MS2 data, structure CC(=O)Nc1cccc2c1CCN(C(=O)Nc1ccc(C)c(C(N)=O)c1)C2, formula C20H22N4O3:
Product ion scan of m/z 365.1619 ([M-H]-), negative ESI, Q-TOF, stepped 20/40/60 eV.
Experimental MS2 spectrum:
147.0930 6 C9H11N2-
149.0723 86 C8H9N2O-
175.0511 9 C9H7N2O2-
189.1030 25 C11H13N2O-
215.0827 65 C12H11N2O2-
322.1556 6 C19H20N3O2-
323.1529 11 C18H19N4O2-
365.1629 100 C20H21N4O3-
